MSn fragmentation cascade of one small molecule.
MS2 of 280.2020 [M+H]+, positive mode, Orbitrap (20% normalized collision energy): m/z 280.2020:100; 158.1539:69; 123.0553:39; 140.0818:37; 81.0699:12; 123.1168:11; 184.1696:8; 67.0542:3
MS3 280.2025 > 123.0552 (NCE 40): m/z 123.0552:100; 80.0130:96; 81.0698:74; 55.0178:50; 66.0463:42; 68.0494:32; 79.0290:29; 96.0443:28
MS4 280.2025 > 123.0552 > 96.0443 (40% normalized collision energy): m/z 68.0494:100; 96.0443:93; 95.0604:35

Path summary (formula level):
C15H26N3O2+ -(C9H19NO)-> C6H7N2O+ -(CHN)-> C5H6NO+
FORMULA	C15H25N3O2
SMILES	CC(NC(CCO)C1CCCCC1)c1ccc(=O)[nH]n1
